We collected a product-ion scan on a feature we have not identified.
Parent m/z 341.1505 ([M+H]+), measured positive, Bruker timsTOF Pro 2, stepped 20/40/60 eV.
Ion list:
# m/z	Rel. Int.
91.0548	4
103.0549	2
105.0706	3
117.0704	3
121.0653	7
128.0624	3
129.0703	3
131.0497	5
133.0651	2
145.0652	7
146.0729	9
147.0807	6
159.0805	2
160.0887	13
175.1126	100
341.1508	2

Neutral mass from [M+H]+: 341.1505 - 1.0073 = 340.1432 Da.
Taking C19H20N2O4 from the 63 candidates at 10 ppm (+2.7 ppm error, RDBE 11).
Assigned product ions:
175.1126 C12H15O+, loss of C7H6N2O3
160.0887 C11H12O+, loss of C8H9N2O3
147.0807 C10H11O+, loss of C9H10N2O3
146.0729 C10H10O+, loss of C9H11N2O3
145.0652 C10H9O+, loss of C9H12N2O3
131.0497 C9H7O+, loss of C10H14N2O3
121.0653 C8H9O+, loss of C11H12N2O3
117.0704 C9H9+, loss of C10H12N2O4
91.0548 C7H7+, loss of C12H14N2O4; benzyl/tropylium
Record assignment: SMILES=COc1ccc2c(c1)CCCC2CNC(=O)c1cccc(C(=O)O)n1; formula=C19H20N2O4
